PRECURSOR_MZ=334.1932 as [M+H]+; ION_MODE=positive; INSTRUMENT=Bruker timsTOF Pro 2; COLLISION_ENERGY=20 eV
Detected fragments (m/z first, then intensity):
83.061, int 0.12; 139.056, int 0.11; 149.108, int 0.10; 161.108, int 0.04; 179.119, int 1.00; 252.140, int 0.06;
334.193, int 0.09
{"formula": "C18H24FN3O2", "smiles": "C1(C(NCc2ccc(OC)c(F)c2)c2nccn2C)CCOCC1"}
